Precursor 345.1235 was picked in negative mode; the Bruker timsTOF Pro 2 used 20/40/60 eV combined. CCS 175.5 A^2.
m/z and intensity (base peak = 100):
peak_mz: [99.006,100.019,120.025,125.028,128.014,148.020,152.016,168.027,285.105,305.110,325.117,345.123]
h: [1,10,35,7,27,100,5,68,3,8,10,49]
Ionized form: [M-H]-
Empirical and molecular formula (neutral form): C16H18F4N2O2
Write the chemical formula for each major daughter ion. 325.117 C16H16F3N2O2-; 305.110 C16H15F2N2O2-; 168.027 C8H4F2NO-; 152.016 C7H3FNO2-; 148.020 C8H3FNO-; 128.014 C8H2NO-; 125.028 C6H4FNO-; 120.025 C7H3FN-
2D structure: O=C(Nc1ccc(F)cc1OCC(F)(F)F)C1CC12CCNCC2
